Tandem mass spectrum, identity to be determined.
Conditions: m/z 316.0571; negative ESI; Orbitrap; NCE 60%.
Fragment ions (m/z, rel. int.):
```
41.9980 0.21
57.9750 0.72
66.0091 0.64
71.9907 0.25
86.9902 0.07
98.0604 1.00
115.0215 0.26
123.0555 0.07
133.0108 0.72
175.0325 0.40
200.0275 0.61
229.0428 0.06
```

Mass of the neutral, [M-H]- basis: 316.0571 + 1.0073 = 317.0644 Da
31 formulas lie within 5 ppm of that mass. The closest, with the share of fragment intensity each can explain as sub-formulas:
C12H13F2N3O3S -0.6 ppm, 100%
C15H12FN3O2S +3.0 ppm, 100%
C15H15N3OS2 -4.0 ppm, 100%
Parsimony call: C15H15N3OS2 (-4.0 ppm, RDBE 10) beats C12H13F2N3O3S, which covers the fragments equally but needs more heteroatom kinds.
Key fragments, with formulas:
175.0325 C9H7N2S-, loss of C6H7NOS
98.0604 C5H8NO-, loss of C10H6N2S2
71.9907 C2H2NS-, loss of C13H12N2OS
57.9750 CNS-, loss of C14H14N2OS
41.9980 CNO-, loss of C14H14N2S2; cyanate
Annotated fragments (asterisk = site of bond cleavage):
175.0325 *Nc1nc(-c2ccccc2)cs1
98.0604 *NC(=O)C1CCC1
Pretty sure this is N-[(4-phenyl-1,3-thiazol-2-yl)carbamothioyl]cyclobutanecarboxamide, C15H15N3OS2, SMILES O=C(NC(=S)Nc1nc(-c2ccccc2)cs1)C1CCC1.
